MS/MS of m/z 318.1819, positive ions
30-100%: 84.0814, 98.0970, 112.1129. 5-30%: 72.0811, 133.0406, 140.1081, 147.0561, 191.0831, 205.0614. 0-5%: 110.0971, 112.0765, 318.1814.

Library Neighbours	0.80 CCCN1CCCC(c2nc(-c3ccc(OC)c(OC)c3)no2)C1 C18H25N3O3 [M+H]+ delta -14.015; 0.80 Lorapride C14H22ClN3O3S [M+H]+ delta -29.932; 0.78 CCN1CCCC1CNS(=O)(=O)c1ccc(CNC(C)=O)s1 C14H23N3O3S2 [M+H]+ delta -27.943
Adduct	[M+H]+
Formula	C17H23N3O3
Fragments	191.0831 C10H11N2O2+, 147.0561 C8H7N2O+, 112.1129 C7H14N+, 98.0970 C6H12N+, 84.0814 C5H10N+
Smiles	c1(-c2ccc(OCCO)cc2)noc(C2CCCN(CC)C2)n1
Instrument	Bruker timsTOF Pro 2
Collision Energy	40 eV
Ccs	192.1
